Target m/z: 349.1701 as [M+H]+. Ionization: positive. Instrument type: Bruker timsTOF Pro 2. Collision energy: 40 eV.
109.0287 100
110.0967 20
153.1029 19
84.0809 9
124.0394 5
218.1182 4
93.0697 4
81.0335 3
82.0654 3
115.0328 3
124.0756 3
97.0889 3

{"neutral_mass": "348.1620", "candidate_formulas": "C9H26ClFN8OS (+1.5 ppm), C17H24N4O2S (+2.4 ppm), C10H21FN10OS (+6.8 ppm); 55 CHNOPSFCl formulas within 10 ppm", "formula": "C17H24N4O2S", "fragments": "153.1029 C8H13N2O+; 110.0967 C7H12N+; 109.0287 C6H5O2+", "smiles": "CC(N)C1CCCN(C(=O)c2ccc(CSc3nccn3C)o2)C1", "name": "1-[1-(5-{[(1-methyl-1H-imidazol-2-yl)sulfanyl]methyl}furan-2-carbonyl)piperidin-3-yl]ethan-1-amine"}
